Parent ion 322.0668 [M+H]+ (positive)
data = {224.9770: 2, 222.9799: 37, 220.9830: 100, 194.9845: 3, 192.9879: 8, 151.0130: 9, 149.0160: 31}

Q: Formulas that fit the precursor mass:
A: C16H16ClNO2S (+1.5 ppm), C8H14F3N3O5S (-3.4 ppm), C9H18F2NO5PS (-5.0 ppm), C9H16ClF3N3O2P (-7.9 ppm), C14H15ClF3NS (+9.2 ppm); 80 CHNOPSFCl formulas within 10 ppm
Q: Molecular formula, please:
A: C16H16ClNO2S
Q: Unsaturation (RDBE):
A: 9
Q: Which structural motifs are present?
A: amide; benzene ring; thiophene; aryl chloride
Q: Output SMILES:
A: O=C(NCC1CCCO1)c1ccc(-c2ccc(Cl)cc2)s1
Q: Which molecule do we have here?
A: 5-(4-chlorophenyl)-N-[(oxolan-2-yl)methyl]thiophene-2-carboxamide
Q: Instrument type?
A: Bruker timsTOF Pro 2
Q: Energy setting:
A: 40 eV
Q: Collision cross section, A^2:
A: 176.5
